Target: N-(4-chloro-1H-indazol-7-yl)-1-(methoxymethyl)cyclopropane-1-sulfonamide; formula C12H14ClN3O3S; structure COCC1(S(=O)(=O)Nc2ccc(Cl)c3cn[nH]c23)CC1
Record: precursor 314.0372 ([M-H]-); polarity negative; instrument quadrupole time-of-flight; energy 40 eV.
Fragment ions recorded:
strong (>30%): 149.028 [C5H9O3S-] 165.010
medium (5-30%): 63.964 [O2S-] 146.037
weak (<5%): 102.023
Ion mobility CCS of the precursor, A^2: 164.9
